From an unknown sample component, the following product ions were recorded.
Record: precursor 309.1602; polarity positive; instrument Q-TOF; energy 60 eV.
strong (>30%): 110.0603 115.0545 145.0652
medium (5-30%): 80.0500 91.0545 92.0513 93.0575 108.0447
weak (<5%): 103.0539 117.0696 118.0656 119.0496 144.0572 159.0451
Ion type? [M+H]+
Based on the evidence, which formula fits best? C19H20N2O2
Annotated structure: Cc1ccc2oc(CNC3CCOC3c3cccnc3)cc2c1
